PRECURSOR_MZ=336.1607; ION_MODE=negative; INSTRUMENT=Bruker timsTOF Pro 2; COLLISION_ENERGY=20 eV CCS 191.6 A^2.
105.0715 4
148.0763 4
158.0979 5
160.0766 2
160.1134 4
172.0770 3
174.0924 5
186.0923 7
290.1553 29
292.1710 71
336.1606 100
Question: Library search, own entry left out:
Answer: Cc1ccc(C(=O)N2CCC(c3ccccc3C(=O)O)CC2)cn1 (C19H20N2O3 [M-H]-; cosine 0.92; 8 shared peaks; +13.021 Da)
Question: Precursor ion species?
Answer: [M-H]-
Question: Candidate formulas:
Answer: C21H23NO3 (+0.5 ppm), C11H24FN7O2S (-4.9 ppm), C19H20FN5 (-6.8 ppm); 37 CHNOPSFCl formulas within 10 ppm
Question: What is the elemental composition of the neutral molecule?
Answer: C21H23NO3
Question: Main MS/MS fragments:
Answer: 292.1710 C20H22NO-; 290.1553 C20H20NO-; 186.0923 C12H12NO-
Question: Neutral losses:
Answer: CO2 (carbon dioxide) to 292.1710, CH2O2 (formic acid (or H2O + CO)) to 290.1553
Question: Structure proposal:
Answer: Cc1ccc(C(=O)N2CCC(c3ccccc3C(=O)O)CC2)cc1C
